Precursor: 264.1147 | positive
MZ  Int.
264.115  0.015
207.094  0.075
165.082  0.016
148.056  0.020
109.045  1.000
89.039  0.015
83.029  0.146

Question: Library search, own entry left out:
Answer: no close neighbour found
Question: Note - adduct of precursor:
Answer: [M+H]+
Question: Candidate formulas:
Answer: C14H18NO2P (-0.3 ppm), C5H16ClF2N7O (+0.5 ppm), C13H14FN3O2 (+1.6 ppm); 15 CHNOPSFCl formulas within 10 ppm
Question: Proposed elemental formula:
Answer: C13H14FN3O2
Question: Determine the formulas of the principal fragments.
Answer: 109.045 C7H6F+
Question: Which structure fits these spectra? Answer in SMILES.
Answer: Cc1cc(NC(=O)N(C)Cc2ccc(F)cc2)no1
Question: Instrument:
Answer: Bruker timsTOF Pro 2
Question: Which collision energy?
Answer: 20/40/60 eV combined
Question: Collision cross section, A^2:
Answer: 154.2
